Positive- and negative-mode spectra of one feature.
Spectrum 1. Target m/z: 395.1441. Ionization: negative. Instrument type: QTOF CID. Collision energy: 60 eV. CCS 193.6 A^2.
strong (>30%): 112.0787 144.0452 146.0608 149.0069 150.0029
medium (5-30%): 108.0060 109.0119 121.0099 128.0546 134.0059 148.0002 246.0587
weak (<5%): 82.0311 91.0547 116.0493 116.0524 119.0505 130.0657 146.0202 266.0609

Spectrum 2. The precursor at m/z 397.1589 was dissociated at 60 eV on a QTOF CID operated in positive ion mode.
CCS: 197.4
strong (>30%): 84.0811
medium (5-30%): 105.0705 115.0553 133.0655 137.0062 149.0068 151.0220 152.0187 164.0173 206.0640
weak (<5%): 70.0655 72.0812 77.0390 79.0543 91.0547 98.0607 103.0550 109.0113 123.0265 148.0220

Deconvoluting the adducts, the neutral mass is 396.1514 from 395.1441 as [M-H]-; 396.1516 from 397.1589 as [M+H]+.
{"formula": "C22H24N2O3S", "fragments": "from the [M-H]- precursor, 150.0029 C7H4NOS-; 149.0069 C8H5OS-; 146.0608 C9H8NO-; 144.0452 C9H6NO-; 112.0787 C6H10NO-", "smiles": "O=C(NC1c2ccccc2CC1O)c1ccccc1SCC(=O)N1CCCC1"}
